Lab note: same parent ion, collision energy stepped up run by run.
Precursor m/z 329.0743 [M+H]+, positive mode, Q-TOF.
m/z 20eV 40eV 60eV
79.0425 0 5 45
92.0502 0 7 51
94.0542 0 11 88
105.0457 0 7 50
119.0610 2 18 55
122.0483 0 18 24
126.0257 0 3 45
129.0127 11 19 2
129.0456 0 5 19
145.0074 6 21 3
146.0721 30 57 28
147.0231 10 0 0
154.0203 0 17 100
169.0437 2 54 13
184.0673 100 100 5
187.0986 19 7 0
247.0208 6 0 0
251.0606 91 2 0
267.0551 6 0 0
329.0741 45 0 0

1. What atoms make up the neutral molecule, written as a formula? C12H16N4O3S2
2. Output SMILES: Cc1ncc(S(=O)(=O)Nc2cccc(N=S(C)(C)=O)c2)[nH]1
